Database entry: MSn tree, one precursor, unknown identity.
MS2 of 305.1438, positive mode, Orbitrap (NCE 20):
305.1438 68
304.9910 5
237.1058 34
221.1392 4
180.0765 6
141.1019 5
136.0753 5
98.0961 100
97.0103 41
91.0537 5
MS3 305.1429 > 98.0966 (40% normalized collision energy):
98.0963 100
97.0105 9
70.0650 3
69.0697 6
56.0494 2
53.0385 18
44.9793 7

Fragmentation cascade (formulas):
C15H21N4OS+ -(C9H9N3OS)-> C6H12N+
- The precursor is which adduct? [M+H]+
- Formula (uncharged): C15H20N4OS
- Structure, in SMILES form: O=C(NCc1cccs1)N1CCC(Cn2ccnc2)CC1
